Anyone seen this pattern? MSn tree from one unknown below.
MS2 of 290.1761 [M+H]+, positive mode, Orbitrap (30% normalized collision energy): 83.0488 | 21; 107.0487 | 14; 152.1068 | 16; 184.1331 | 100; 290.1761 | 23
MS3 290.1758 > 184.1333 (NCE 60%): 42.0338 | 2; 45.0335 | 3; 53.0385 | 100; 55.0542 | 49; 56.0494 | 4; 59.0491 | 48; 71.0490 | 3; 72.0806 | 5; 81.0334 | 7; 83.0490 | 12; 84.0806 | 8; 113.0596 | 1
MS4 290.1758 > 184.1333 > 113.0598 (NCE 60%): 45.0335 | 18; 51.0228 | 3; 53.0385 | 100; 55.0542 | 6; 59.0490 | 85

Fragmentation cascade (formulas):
C17H24NO3+ -(C7H6O)-> C10H18NO2+ -(C4H9N)-> C6H9O2+
1. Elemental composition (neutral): C17H23NO3
2. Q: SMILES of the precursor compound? COC(=O)C1(CN2Cc3ccccc3OC(C)(C)C2)CC1
